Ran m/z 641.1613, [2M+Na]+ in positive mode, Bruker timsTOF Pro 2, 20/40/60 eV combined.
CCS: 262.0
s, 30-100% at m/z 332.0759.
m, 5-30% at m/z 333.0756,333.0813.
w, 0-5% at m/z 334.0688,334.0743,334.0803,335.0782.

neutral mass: 309.0857
formula: C15H19NO2S2
fragments: 332.0759 C15H19NNaO2S2+
